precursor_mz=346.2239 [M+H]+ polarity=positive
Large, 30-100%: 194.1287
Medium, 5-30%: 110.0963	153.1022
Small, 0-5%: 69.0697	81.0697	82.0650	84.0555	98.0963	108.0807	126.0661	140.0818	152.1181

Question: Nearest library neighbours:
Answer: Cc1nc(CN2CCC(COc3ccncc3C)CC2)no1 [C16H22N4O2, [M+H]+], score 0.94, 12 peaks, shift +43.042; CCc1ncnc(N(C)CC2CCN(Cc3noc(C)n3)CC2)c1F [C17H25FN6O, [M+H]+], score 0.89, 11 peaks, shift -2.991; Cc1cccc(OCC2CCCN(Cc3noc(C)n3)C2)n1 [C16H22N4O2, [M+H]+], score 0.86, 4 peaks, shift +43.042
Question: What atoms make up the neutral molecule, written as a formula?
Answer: C18H27N5O2
Question: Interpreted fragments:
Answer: 194.1287 C10H16N3O+; 153.1022 C8H13N2O+; 110.0963 C7H12N+; 82.0650 C5H8N+; 69.0697 C5H9+
Question: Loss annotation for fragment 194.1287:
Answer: C8H12N2O
Question: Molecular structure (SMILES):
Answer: c1(OCC2CCN(Cc3noc(C)n3)CC2)ccc(C(C)(C)C)nn1
Question: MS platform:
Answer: Orbitrap ID-X
Question: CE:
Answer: 60% (normalized)
